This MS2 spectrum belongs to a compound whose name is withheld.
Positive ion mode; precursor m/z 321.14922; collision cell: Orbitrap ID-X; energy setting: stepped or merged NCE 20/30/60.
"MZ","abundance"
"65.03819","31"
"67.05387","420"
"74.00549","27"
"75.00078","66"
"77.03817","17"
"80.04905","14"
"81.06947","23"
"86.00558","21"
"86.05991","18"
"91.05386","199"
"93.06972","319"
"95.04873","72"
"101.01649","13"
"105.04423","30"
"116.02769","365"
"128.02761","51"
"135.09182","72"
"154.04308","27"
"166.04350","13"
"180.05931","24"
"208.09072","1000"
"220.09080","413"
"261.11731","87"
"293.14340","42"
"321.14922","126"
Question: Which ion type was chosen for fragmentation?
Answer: [M+H]+
Question: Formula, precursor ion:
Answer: C14H21N6OS+
Question: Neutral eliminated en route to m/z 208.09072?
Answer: C4H7N3O
Question: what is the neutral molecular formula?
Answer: C14H20N6OS
Question: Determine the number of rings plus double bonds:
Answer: 8
Question: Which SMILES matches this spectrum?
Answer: COCc1cn(C2CC3CCC(C2)N3c2nc(C)ns2)nn1
